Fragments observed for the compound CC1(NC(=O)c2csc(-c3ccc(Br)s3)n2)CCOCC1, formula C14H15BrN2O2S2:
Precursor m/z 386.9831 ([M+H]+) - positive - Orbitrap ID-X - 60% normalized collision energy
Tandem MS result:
mz	Relative	Annotation
289.894	0.484
243.889	0.114	C7H3BrNS2+
199.916	1.000
160.112	0.100
81.070	0.089	C6H9+
